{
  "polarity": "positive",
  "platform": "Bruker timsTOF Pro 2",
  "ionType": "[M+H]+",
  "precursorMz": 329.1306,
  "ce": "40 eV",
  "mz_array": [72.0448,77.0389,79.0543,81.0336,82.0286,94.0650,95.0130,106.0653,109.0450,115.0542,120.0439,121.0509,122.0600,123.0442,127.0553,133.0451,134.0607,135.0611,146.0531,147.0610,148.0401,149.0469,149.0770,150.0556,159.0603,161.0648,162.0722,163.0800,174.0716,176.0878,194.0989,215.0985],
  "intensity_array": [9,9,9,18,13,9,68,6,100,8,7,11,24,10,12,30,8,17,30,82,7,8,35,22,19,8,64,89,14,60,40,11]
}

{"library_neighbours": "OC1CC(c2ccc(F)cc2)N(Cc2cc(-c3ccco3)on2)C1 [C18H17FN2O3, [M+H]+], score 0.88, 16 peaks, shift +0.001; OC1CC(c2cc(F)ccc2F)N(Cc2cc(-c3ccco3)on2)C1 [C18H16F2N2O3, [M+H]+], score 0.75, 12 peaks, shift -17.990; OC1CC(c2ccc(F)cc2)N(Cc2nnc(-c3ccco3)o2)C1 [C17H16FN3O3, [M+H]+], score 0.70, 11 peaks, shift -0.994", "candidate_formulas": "C12H23Cl2FN4O (+0.1 ppm), C17H22ClFO3 (-2.5 ppm), C18H17FN2O3 (+3.1 ppm), C16H14F2N6 (-4.5 ppm), C17H25ClO2S (-9.3 ppm); 60 CHNOPSFCl formulas within 10 ppm", "formula": "C18H17FN2O3", "fragments": "163.0800 C10H10FN+; 147.0610 C10H8F+; 109.0450 C7H6F+", "smiles": "OC1CC(c2cccc(F)c2)N(Cc2cc(-c3ccco3)on2)C1", "name": "5-(3-fluorophenyl)-1-{[5-(furan-2-yl)-1,2-oxazol-3-yl]methyl}pyrrolidin-3-ol"}
